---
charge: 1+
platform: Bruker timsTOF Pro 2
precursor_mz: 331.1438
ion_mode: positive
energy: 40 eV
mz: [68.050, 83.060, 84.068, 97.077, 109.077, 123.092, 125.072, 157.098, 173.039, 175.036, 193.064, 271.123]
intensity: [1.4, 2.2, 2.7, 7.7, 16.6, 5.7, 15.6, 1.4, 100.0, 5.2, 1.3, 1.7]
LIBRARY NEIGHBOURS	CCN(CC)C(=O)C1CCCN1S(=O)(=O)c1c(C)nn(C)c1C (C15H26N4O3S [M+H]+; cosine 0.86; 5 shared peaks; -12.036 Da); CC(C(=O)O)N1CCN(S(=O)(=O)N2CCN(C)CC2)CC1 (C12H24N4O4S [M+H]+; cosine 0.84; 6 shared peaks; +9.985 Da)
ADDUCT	[M+H]+
NEUTRAL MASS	330.1362
CANDIDATE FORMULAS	C13H22N4O4S (+1.1 ppm), C14H15FN8O (+3.8 ppm), C12H27ClN2O4S (-4.5 ppm), C16H24ClFN2S (+9.8 ppm); 59 CHNOPSFCl formulas within 10 ppm
FORMULA	C13H22N4O4S
FRAGMENTS	173.039 C6H9N2O2S+, 125.072 C6H9N2O+, 109.077 C6H9N2+, 97.077 C5H9N2+
NAME	2-methoxy-1-{4-[(1,3,5-trimethyl-1H-pyrazol-4-yl)sulfonyl]piperazin-1-yl}ethan-1-one
SMILES	COCC(=O)N1CCN(S(=O)(=O)c2c(C)nn(C)c2C)CC1
